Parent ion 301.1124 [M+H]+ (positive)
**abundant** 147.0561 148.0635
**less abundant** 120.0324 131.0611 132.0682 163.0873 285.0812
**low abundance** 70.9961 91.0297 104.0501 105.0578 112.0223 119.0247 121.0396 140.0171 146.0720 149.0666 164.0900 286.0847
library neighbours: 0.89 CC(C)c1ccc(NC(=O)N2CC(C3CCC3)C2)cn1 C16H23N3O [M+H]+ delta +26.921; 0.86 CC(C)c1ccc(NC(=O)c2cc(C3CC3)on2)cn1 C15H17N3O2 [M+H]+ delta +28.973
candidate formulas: C10H20O10 (-1.7 ppm), C15H16N4OS (+2.1 ppm), C20H13FN2 (-3.8 ppm), C10H22FN2O3PS (-7.2 ppm), C17H17ClN2O (+7.3 ppm); 41 CHNOPSFCl formulas within 10 ppm
formula: C15H16N4OS
fragments: 285.0812 C14H13N4OS+, 146.0720 C8H8N3+, 112.0223 C5H6NS+
smiles: Cc1nc(C)c(-c2nc(-c3ccc(C(C)C)nc3)no2)s1
instrument: Bruker timsTOF Pro 2
collision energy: 60 eV
ccs: 176.5
